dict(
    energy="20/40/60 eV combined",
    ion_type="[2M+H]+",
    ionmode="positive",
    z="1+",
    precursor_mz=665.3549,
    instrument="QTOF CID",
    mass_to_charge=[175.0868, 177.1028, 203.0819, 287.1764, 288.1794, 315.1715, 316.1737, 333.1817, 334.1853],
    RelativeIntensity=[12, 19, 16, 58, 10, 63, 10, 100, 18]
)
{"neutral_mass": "332.1736", "formula": "C18H24N2O4", "rdbe": "8", "groups": "carboxylic acid, amide, lactam, benzene ring", "smiles": "CCC(CC)(CC(=O)Nc1ccc(N2CCCC2=O)cc1)C(=O)O"}
